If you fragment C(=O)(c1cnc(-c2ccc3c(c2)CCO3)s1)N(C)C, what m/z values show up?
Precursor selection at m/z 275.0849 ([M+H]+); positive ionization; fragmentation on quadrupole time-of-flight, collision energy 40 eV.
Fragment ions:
mass = 163.022 height = 1.00
mass = 275.085 height = 0.74
mass = 146.060 height = 0.40
mass = 202.033 height = 0.40
mass = 72.044 height = 0.38
mass = 204.048 height = 0.24
mass = 130.032 height = 0.15
mass = 96.044 height = 0.14
mass = 145.053 height = 0.11
mass = 260.060 height = 0.10
mass = 232.043 height = 0.07
mass = 230.027 height = 0.06
mass = 91.054 height = 0.06
mass = 84.974 height = 0.05
mass = 165.019 height = 0.05
mass = 189.025 height = 0.05
mass = 174.055 height = 0.05
mass = 218.064 height = 0.05
mass = 158.060 height = 0.04
mass = 73.010 height = 0.04
